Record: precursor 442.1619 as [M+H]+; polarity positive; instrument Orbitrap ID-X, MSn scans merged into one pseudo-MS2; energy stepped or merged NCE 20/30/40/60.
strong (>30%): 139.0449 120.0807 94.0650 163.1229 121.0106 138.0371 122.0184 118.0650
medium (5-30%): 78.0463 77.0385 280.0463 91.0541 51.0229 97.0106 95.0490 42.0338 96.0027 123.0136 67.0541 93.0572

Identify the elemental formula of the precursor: C23H28N3O2S2+
Fragment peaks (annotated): 139.0449 C7H9NS+, 120.0807 C8H10N+, 94.0650 C6H8N+
If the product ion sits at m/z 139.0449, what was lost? C16H19N2O2S
From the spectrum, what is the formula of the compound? C23H27N3O2S2
Unsaturation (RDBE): 12
Substructure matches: tertiary amine, aniline nitrogen, sulfonamide, benzene ring, piperazine, thiophene
SMILES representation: CC(NS(=O)(=O)c1ccccc1)C(c1cccs1)N1CCN(c2ccccc2)CC1
